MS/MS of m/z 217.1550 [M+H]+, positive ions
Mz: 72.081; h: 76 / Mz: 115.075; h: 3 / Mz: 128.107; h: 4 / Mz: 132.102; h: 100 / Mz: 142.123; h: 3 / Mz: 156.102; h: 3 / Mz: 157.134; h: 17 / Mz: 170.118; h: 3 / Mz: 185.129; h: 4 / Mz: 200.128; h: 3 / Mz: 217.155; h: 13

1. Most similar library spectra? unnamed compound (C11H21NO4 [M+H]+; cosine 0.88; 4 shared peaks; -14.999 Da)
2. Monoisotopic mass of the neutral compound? 216.1474
3. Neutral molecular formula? C10H20N2O3
4. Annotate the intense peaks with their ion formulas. 185.129 C9H17N2O2+, 170.118 C9H16NO2+, 157.134 C8H17N2O+, 156.102 C8H14NO2+, 132.102 C6H14NO2+, 128.107 C7H14NO+, 115.075 C6H11O2+, 72.081 C4H10N+
5. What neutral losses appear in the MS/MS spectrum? CH4O (methanol) to 185.129
6. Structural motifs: ester; amide; methoxy; primary amine
7. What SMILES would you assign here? COC(=O)C(NC(=O)C(C)CN)C(C)C
8. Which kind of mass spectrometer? Orbitrap ID-X
9. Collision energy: 20% (normalized)
